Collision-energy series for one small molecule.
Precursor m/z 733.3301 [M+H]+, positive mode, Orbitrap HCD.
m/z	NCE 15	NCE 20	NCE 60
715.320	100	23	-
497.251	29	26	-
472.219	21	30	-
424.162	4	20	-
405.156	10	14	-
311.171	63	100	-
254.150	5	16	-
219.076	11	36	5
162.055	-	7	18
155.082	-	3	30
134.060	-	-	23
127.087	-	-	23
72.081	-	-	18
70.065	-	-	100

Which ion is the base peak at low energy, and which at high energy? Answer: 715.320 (C36H43N8O8+) and 70.065 (C4H8N+), respectively.
1. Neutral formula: C36H44N8O9
2. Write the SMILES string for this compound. CC(C)C1NC(=O)CNC(=O)C2CCCN2C(=O)C(Cc2c[nH]c3ccccc23)NC(=O)CNC(=O)C(C(O)c2ccc(O)cc2)NC(=O)CNC1=O
